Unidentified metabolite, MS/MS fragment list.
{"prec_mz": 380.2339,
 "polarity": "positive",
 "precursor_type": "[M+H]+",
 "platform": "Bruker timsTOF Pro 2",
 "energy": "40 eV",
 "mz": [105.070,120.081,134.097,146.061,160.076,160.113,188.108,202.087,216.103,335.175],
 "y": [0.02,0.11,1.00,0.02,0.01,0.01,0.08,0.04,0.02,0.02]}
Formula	C23H29N3O2
Groups	amide; lactam; tertiary amine; benzene ring
Smiles	Cc1cccc(N2CC(C(=O)NCC(c3ccccc3)N(C)C)CC2=O)c1C
